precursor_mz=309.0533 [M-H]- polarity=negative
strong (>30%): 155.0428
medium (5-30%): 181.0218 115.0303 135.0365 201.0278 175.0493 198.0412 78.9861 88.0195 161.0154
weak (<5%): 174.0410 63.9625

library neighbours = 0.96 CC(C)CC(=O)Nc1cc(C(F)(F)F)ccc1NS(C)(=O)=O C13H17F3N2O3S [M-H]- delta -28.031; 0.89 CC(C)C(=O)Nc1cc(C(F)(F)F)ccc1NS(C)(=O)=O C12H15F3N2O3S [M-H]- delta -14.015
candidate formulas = C19H9F3O (+0.1 ppm), C11H13F3N2O3S (+2.2 ppm), C10H18ClF3O3S (-3.7 ppm); 75 CHNOPSFCl formulas within 10 ppm
formula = C11H13F3N2O3S
smiles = CCC(=O)Nc1cc(C(F)(F)F)ccc1NS(C)(=O)=O
name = N-[2-methanesulfonamido-5-(trifluoromethyl)phenyl]propanamide
instrument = Bruker timsTOF Pro 2
collision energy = 60 eV
ccs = 164.4
